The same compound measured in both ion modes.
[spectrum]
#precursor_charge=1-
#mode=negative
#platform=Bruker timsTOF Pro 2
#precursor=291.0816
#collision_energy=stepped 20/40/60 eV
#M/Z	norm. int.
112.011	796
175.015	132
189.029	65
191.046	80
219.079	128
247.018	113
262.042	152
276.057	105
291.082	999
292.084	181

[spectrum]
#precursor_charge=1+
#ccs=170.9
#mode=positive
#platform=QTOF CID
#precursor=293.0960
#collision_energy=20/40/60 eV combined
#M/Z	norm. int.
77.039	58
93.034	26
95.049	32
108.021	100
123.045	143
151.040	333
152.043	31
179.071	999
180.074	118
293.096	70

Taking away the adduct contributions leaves 292.0889 from 291.0816 as [M-H]-; 292.0887 from 293.0960 as [M+H]+.
FORMULA: C14H16N2O3S
FRAGMENTS: from the [M+H]+ precursor, 179.071 C10H11O3+; 151.040 C8H7O3+; 123.045 C7H7O2+; 95.049 C6H7O+; 77.039 C6H5+
NAME: 3-ethoxy-4-methoxy-N-(4-methyl-1,3-thiazol-2-yl)benzamide
SMILES: CCOc1cc(C(=O)Nc2nc(C)cs2)ccc1OC
